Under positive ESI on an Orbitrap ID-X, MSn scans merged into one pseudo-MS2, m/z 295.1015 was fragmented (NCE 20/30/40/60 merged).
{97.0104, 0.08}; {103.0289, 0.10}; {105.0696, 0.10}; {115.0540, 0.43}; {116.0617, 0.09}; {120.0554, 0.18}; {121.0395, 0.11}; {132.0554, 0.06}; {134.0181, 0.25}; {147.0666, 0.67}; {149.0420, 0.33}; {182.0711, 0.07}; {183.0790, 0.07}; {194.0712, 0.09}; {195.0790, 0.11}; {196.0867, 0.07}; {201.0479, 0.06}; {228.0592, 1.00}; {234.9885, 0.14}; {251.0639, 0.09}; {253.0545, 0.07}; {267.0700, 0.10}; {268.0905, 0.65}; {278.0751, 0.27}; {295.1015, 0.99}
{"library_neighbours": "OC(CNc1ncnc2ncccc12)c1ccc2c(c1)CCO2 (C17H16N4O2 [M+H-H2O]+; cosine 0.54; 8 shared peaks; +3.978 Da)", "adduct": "[M+H-H2O]+", "neutral_mass": "312.1045", "formula": "C16H16N4OS", "neutral_losses": "H3N (ammonia) to 278.0751, C2H4 (ethylene) to 267.0700", "smiles": "OC(CNc1ncnc2ncccc12)(c1cccs1)C1CC1"}
